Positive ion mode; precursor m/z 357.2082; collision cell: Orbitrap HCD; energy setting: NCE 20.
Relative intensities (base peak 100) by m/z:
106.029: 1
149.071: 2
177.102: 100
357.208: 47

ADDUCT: [M+H]+
FORMULA: C20H25FN4O
FRAGMENTS: 177.102 C10H13N2O+
SMILES: CC(CCN1CCN(c2ccc(F)cc2)CC1)NC(=O)c1cccnc1
NAME: Niaprazine
